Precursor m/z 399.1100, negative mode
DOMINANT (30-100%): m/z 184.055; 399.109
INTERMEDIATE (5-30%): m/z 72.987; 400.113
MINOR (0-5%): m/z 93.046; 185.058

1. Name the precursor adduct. [M-H]-
2. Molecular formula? C17H19F3N4O2S
3. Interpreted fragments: 184.055 C7H10N3OS-
4. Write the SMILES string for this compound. CC(NC(=O)Nc1nnc(C2CCOCC2)s1)c1cccc(C(F)(F)F)c1
5. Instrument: Bruker timsTOF Pro 2
6. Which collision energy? 20/40/60 eV combined
7. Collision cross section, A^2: 210.8
